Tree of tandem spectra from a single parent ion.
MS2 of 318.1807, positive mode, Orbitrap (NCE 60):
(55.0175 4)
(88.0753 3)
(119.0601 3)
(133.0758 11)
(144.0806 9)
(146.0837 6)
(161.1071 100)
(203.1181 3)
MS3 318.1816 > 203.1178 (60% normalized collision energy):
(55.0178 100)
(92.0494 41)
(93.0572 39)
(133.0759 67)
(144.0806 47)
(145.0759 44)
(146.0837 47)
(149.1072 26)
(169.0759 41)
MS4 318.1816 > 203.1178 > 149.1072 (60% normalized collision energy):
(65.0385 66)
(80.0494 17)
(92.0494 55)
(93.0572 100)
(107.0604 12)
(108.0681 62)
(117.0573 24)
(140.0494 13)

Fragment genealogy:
C17H24N3O3+ -(C5H9NO2)-> C12H15N2O+ -(C3H2O)-> C9H13N2+
Q: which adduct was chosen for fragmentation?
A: [M+H]+
Q: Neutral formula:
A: C17H23N3O3
Q: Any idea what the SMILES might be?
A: CC1(C)Nc2ccccc2N(CCC(=O)N2CCOCC2)C1=O
